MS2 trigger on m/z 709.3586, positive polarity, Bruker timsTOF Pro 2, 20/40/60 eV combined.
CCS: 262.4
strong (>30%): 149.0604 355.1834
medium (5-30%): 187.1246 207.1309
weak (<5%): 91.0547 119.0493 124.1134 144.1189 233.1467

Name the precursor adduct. [2M+H]+
Composition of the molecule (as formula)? C18H24F2N2O3
Note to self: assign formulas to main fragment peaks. 207.1309 C9H17F2N2O+; 187.1246 C9H16FN2O+; 144.1189 C8H15FN+
How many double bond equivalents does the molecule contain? 7
SMILES: N(C(=O)NC(C)c1ccc2c(c1)OCO2)C(C)C1CCC(F)(F)CC1
Assigned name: 3-[1-(1,3-dioxaindan-5-yl)ethyl]-1-[1-(4,4-difluorocyclohexyl)ethyl]urea
